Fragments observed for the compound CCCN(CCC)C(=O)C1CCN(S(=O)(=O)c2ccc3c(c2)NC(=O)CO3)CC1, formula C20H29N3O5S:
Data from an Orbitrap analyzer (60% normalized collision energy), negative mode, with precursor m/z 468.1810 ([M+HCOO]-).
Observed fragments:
422.1749 21
394.1797 41
182.9986 43
180.9830 12
147.0318 100
146.0240 13
135.0318 45
119.0370 14
